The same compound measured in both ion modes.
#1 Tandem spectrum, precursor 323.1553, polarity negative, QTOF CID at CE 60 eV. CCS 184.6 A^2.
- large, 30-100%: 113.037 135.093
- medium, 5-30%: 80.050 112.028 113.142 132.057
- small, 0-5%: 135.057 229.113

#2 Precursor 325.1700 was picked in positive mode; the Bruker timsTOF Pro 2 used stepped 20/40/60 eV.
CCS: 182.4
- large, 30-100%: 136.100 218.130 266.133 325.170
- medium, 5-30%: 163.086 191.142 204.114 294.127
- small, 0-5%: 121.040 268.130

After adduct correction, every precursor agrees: 324.1626 from 323.1553 as [M-H]-; 324.1627 from 325.1700 as [M+H]+.
{"formula": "C15H24N4O2S", "fragments": "from the [M+H]+ precursor, 266.133 C13H20N3OS+; 218.130 C12H16N3O+; 204.114 C11H14N3O+; 163.086 C9H11N2O+; 136.100 C8H12N2+", "smiles": "CNC(=O)C(CCSC)NC(=O)c1cnc2n1CCC(C)C2", "name": "(2S)-N-methyl-2-({7-methyl-5H,6H,7H,8H-imidazo[1,2-a]pyridin-3-yl}formamido)-4-(methylsulfanyl)butanamide"}
